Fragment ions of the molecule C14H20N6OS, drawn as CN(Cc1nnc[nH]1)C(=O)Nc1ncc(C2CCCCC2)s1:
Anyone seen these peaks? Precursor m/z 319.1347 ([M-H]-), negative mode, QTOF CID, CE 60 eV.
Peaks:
  111.0670 100%
  81.0326 62%
  68.0246 6%
  109.0514 5%
CCS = 193.3
